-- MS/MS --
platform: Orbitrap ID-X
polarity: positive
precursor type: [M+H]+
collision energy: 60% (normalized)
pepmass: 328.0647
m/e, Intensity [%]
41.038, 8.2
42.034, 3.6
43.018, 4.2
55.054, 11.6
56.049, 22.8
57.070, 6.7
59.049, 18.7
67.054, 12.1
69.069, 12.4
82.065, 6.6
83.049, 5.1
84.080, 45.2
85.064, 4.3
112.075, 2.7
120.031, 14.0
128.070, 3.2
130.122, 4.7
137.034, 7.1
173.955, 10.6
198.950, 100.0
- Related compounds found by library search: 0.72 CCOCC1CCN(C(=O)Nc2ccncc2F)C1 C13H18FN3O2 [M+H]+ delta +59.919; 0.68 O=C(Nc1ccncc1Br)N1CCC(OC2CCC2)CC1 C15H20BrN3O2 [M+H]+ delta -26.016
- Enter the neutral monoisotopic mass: 327.0582
- Formula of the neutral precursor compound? C13H18BrN3O2
- Proposed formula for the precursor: C13H19BrN3O2+
- Main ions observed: 198.950 C6H4BrN2O+; 84.080 C5H10N+; 56.049 C3H6N+
- If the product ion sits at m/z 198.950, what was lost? C7H15NO
- Hallmark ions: 57.070 = butyl cation
- Functional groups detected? urea; pyridine; pyrrolidine; aryl bromide
- Structure, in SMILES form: CCOCC1CCN(C(=O)Nc2ccncc2Br)C1
